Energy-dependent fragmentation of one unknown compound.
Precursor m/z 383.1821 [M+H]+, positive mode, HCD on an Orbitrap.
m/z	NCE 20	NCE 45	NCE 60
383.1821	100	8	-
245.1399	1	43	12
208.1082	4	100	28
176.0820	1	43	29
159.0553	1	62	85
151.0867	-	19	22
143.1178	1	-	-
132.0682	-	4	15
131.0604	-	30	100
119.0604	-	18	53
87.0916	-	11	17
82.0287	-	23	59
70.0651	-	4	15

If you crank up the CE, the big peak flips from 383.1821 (C19H23N6O3+) to 131.0604 (C8H7N2+).
FRAGMENTS	245.1399 C13H17N4O+, 208.1082 C10H14N3O2+, 176.0820 C9H10N3O+, 159.0553 C9H7N2O+, 132.0682 C8H8N2+, 131.0604 C8H7N2+, 119.0604 C7H7N2+, 87.0916 C4H11N2+
FORMULA	C19H22N6O3
SMILES	Cn1c(N2CCC(NC(=O)Cn3cnc4ccccc43)C2)cc(=O)n(C)c1=O
